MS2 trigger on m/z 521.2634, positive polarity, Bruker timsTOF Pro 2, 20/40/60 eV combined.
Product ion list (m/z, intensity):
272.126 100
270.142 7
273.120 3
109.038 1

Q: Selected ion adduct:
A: [2M+Na]+
Q: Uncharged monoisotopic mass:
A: 249.1365
Q: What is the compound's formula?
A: C14H19NO3
Q: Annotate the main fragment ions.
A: 272.126 C14H19NNaO3+
